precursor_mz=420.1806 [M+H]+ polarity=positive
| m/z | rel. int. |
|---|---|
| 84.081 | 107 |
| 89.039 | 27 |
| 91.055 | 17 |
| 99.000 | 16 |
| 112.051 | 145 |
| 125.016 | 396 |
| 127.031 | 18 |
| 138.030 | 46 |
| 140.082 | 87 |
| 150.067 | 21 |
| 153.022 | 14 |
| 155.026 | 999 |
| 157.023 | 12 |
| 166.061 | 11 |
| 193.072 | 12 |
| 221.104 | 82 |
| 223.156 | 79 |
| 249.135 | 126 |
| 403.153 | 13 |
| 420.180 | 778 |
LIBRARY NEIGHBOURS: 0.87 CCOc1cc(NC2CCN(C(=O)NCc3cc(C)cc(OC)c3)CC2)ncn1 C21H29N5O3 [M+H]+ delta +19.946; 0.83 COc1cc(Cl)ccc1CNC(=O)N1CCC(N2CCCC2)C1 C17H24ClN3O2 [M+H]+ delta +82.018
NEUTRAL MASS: 419.1724
CANDIDATE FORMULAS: C18H25N7O3S (-1.5 ppm), C20H26ClN5O3 (+2.2 ppm), C13H28F3N7OS2 (-3.7 ppm), C15H26FN7O4S (-4.2 ppm), C15H23F6N5O2 (-5.4 ppm); 131 CHNOPSFCl formulas within 10 ppm
FORMULA: C20H26ClN5O3
PRECURSOR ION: C20H27ClN5O3+
FRAGMENTS: 249.135 C12H17N4O2+, 155.026 C8H8ClO+, 125.016 C7H6Cl+, 112.051 C4H6N3O+, 84.081 C5H10N+
GROUPS: methoxy, urea, benzene ring, piperidine, pyrimidine, aryl chloride
SMILES: CCOc1cc(NC2CCN(C(=O)NCc3ccc(Cl)cc3OC)CC2)ncn1
INSTRUMENT: Bruker timsTOF Pro 2
COLLISION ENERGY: stepped 20/40/60 eV
CCS: 189.9
